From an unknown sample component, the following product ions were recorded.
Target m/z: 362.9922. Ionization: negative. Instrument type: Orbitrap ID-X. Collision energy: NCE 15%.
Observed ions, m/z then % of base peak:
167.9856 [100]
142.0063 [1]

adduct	[M-H]-
precursor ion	C14H8Cl2F3N2O2-
fragments	167.9856 C7H3ClNO2-
formula	C14H9Cl2F3N2O2
rdbe	9
class	Benzene and substituted derivatives / N-phenylureas
groups	phenol; urea; benzene ring; trifluoromethyl; aryl chloride
smiles	C(F)(F)(F)c1ccc(Cl)c(NC(=O)Nc2cc(Cl)ccc2O)c1
